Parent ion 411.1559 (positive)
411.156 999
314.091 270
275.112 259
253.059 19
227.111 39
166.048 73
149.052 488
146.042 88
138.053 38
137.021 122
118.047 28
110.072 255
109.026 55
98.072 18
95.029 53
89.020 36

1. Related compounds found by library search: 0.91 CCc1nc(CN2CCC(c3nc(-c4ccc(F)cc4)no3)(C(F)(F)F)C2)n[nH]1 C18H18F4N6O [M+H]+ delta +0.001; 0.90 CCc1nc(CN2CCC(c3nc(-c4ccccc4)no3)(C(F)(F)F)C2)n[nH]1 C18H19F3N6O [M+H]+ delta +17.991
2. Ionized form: [M+H]+
3. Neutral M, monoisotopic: 410.1478
4. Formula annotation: C18H18F4N6O
5. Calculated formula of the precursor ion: C18H19F4N6O+
6. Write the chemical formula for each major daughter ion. 314.091 C14H12F4N3O+; 227.111 C10H13F2N4+; 110.072 C5H8N3+; 109.026 C4H4F3+; 95.029 C6H4F+
7. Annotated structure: CCc1nc(CN2CCC(c3nc(-c4cccc(F)c4)no3)(C(F)(F)F)C2)n[nH]1
8. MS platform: Bruker timsTOF Pro 2
9. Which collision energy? 20/40/60 eV combined
10. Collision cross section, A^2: 189.1
